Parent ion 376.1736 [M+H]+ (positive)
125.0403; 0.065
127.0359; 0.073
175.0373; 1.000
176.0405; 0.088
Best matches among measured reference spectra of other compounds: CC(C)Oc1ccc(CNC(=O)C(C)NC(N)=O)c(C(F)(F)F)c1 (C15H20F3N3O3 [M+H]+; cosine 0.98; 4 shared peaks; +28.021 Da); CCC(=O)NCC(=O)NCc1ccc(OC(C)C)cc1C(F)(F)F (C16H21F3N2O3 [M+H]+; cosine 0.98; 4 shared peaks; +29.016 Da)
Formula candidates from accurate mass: C18H24F3NO4 (+1.5 ppm), C18H30ClNO3S (+7.5 ppm), C16H32ClF2NS2 (+8.1 ppm); 76 CHNOPSFCl formulas within 10 ppm
Deduce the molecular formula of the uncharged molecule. C18H24F3NO4
Assigned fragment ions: 175.0373 C8H6F3O+, 127.0359 C7H5F2+
Any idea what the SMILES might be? COC1(C(=O)NCc2ccc(OC(C)C)cc2C(F)(F)F)CCOCC1
Instrument: Bruker timsTOF Pro 2
Energy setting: 60 eV
Collision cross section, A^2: 187.2
